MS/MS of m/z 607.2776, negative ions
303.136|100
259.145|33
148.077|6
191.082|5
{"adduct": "[2M-H]-", "formula": "C16H20N2O4", "smiles": "CC(=O)NCc1ccc(C(=O)N2CCC(C)(C(=O)O)C2)cc1", "instrument": "Bruker timsTOF Pro 2", "collision_energy": "20/40/60 eV combined", "ccs": "237.2"}
